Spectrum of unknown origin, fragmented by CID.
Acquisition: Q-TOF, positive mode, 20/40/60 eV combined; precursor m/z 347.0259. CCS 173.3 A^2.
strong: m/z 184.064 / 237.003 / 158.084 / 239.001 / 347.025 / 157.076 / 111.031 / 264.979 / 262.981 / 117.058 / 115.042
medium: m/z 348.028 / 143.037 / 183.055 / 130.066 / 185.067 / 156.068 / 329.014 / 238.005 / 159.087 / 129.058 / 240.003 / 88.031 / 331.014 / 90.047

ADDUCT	[M+H]+
FORMULA	C13H11BrN6O
SMILES	c1(-n2nc(C(=O)Nc3nnc[nH]3)cc2C)ccc(Br)cc1
